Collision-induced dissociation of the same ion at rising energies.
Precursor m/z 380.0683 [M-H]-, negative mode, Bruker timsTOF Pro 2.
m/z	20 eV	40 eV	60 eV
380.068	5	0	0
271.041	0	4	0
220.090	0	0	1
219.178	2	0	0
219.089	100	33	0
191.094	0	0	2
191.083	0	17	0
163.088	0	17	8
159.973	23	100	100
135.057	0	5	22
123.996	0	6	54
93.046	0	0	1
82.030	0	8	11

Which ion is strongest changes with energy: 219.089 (C10H11N4O2-) at the low end, 159.973 (C6H4Cl2N-) at the high end.
Question: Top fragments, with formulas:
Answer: 219.089 C10H11N4O2-; 159.973 C6H4Cl2N-; 135.057 C7H7N2O-; 123.996 C6H3ClN-; 82.030 C4H4NO-
Question: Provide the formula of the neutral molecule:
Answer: C16H17Cl2N5O2
Question: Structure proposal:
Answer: c1(Cl)cc(Cl)ccc1NC(=O)C1CCCCN1C(=O)c1n[nH]nc1C
